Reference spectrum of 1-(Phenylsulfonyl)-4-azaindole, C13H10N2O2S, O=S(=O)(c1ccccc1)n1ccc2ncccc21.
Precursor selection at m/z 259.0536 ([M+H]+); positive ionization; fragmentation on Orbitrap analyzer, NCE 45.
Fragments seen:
**BIG PEAKS [30-100%]** 118.0521
**MID-SIZE PEAKS [5-30%]** 77.0382, 95.0487, 133.0392
**SMALL PEAKS [0-5%]** 105.0442, 259.0534
